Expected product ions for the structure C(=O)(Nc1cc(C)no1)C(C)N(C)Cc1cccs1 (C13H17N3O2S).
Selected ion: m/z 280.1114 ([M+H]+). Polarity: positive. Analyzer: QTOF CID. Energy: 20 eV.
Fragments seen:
**BIG PEAKS (30-100%)** 97.011
**MID-SIZE PEAKS (5-30%)** 99.006, 195.059
**SMALL PEAKS (0-5%)** 154.069
